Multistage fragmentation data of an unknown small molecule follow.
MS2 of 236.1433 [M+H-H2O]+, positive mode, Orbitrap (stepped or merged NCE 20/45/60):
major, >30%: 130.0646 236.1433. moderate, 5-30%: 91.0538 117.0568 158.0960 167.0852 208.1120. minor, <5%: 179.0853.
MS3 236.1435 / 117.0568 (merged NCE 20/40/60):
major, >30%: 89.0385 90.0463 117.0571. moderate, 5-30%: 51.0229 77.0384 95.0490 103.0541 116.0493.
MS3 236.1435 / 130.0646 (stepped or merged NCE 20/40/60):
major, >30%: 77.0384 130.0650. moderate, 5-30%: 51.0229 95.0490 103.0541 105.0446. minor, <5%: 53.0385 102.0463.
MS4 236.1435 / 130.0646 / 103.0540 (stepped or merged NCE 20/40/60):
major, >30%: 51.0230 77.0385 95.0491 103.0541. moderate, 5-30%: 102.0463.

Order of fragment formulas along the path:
C17H18N+, minus C9H11 gives C8H7N+
C17H18N+, minus C8H10 gives C9H8N+, minus CHN gives C8H7+
formula	C17H19NO
smiles	OC(c1ccccc1)(c1ccccc1)C1CCCN1
